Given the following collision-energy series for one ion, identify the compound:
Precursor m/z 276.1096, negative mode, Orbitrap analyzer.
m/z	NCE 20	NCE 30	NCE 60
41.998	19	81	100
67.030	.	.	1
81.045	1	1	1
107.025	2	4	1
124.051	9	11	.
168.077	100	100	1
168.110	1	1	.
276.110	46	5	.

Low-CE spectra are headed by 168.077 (C7H10N3O2-); high-CE spectra are headed by 41.998 (CNO-).
{"adduct": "[M-H]-", "formula": "C12H15N5O3", "smiles": "O=C(Cc1ccn[nH]1)N1CCC(c2n[nH]c(=O)o2)CC1"}
